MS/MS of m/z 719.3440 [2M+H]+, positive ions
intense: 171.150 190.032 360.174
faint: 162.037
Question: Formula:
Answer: C19H25N3O2S
Question: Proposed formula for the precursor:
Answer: C38H51N6O4S2+
Question: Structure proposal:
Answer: Cc1ccc(-c2c[nH]cc2C(=O)N2CCC(NC(=O)C(C)C)CC2)s1
Question: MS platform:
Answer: Bruker timsTOF Pro 2
Question: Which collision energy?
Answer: 40 eV
Question: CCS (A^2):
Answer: 279.0
